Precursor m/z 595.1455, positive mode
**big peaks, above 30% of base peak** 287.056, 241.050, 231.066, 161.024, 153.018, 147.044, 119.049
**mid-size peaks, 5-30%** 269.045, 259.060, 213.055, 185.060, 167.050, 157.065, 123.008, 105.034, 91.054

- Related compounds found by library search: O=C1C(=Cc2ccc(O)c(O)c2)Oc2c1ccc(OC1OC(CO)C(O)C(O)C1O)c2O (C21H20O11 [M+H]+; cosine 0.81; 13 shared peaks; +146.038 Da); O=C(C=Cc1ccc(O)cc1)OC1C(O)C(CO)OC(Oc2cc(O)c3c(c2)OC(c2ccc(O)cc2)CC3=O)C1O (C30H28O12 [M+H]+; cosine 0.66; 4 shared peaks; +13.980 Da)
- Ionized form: [M+H]+
- Determine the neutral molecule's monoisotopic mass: 594.1373
- MolecularFormula: C30H26O13
- Diagnostic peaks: 147.044 = coumaroyl acylium, 91.054 = benzyl/tropylium
- What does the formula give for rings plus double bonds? 18
- What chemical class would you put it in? Phenylpropanoids and polyketides > Flavonoids > Flavonoid glycosides
- Which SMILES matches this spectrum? O=C(C=Cc1ccc(O)cc1)OCC1OC(Oc2ccc3c(=O)cc(-c4ccc(O)c(O)c4)oc3c2O)C(O)C(O)C1O
- Instrument: Orbitrap ID-X
- CE: NCE 60%
